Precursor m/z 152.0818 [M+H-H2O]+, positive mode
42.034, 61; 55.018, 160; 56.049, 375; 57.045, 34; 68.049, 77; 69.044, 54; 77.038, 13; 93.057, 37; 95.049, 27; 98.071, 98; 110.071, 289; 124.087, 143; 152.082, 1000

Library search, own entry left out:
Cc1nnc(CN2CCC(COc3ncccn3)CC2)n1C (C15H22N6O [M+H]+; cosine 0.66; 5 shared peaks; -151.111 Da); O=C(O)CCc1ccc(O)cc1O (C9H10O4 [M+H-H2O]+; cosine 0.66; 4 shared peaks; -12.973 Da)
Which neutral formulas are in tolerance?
C7H11N3O2 (-0.2 ppm)
Elemental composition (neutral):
C7H11N3O2
Deduce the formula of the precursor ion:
C7H10N3O+
Major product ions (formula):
124.087 C6H10N3+, 110.071 C5H8N3+, 98.071 C4H8N3+, 55.018 C3H3O+
Putative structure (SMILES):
Cc1nnc(CCC(=O)O)n1C
MS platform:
Orbitrap ID-X
Collision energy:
merged NCE 20/45/60
